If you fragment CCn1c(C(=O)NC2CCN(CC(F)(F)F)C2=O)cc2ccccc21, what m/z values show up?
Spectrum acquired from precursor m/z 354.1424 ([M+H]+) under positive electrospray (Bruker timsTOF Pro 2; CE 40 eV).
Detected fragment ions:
mass: 172.076 | height: 100; mass: 154.066 | height: 29 | ion: C11H8N+; mass: 144.081 | height: 23 | ion: C10H10N+; mass: 143.074 | height: 2; mass: 117.070 | height: 2
Ion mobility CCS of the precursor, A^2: 180.9
